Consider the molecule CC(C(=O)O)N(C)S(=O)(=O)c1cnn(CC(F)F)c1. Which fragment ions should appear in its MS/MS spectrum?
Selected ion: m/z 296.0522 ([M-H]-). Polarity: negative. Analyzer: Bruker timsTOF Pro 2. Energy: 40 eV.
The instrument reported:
strong (>30%): 131.0425
medium (5-30%): 195.0049 111.0363 91.0310
weak (<5%): 224.0319
